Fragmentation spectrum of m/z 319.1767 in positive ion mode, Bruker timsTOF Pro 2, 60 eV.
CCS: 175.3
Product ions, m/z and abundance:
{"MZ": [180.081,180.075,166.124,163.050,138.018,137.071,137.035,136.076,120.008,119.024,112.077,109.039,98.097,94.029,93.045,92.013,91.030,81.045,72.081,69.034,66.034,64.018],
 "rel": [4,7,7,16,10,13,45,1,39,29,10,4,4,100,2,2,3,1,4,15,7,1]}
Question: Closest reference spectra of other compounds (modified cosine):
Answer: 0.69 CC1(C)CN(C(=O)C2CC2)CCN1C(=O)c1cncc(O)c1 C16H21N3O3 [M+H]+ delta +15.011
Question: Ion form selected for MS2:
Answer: [M+H]+
Question: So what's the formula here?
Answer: C16H22N4O3
Question: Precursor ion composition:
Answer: C16H23N4O3+
Question: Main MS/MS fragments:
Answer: 137.035 C6H5N2O2+, 120.008 C6H2NO2+, 94.029 C5H4NO+
Question: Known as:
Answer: 5-(4-cyclopropanecarbonyl-2,2-dimethylpiperazine-1-carbonyl)-1H-pyrrole-3-carboxamide
Question: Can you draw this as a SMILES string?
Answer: N1(C(=O)c2cc(C(N)=O)c[nH]2)CCN(C(=O)C2CC2)CC1(C)C
